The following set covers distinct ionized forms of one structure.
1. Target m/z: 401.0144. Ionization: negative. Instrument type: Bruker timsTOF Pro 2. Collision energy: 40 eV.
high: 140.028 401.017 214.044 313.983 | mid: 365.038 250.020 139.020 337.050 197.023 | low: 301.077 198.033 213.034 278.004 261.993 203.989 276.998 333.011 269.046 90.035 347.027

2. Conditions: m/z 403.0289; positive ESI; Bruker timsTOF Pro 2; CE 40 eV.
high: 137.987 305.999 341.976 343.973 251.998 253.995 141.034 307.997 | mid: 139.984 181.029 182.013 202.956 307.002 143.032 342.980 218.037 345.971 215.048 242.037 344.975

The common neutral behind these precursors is 402.0217 from 401.0144 as [M-H]-; 402.0216 from 403.0289 as [M+H]+.
Question: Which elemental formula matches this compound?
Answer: C16H16Cl2N2O4S
Question: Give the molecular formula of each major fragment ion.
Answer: from the [M-H]- precursor, 365.038 C16H14ClN2O4S-; 313.983 C13H10Cl2NO2S-; 198.033 C9H9ClNO2-; 140.028 C7H7ClN-
Question: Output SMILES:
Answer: Clc1cc(NS(=O)(=O)c2cc(C(=O)NCCO)ccc2Cl)ccc1C
